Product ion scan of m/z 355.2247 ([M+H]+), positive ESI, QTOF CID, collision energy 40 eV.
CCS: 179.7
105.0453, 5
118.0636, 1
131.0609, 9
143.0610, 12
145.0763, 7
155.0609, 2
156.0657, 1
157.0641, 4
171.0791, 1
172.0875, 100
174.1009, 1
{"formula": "C19H26N6O", "groups": "tertiary amine; urea; pyridine; piperidine; pyrazole", "smiles": "c1(-c2cccnc2)nn(C)cc1CN1CCC2C(C1)NC(=O)N2C(C)C"}
